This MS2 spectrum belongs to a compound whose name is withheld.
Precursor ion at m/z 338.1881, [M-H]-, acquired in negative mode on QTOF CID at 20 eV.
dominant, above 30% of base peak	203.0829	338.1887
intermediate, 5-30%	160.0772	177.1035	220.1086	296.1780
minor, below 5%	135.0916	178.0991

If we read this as [M-H]-, the neutral should be 338.1881 + 1.0073 = 339.1954 Da.
Of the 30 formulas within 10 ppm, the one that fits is C20H25N3O2 (+2.1 ppm, RDBE 10).
Product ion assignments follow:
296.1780 C18H22N3O-, loss of ketene (C2H2O)
220.1086 C11H14N3O2-, loss of C9H10
203.0829 C11H11N2O2-, loss of C9H13N
177.1035 C10H13N2O-, loss of C10H11NO
160.0772 C10H10NO-, loss of C10H14N2O
Explained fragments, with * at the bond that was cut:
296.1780 *Nc1cccc(C(C)NC(=O)NC(C)c2ccc(C)cc2)c1
220.1086 *NC(=O)NC(C)c1cccc(NC(C)=O)c1
203.0829 *C(=O)NC(C)c1cccc(NC(C)=O)c1
Top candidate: N-{3-[1-({[1-(4-methylphenyl)ethyl]carbamoyl}amino)ethyl]phenyl}acetamide, C20H25N3O2, SMILES CC(=O)Nc1cccc(C(C)NC(=O)NC(C)c2ccc(C)cc2)c1
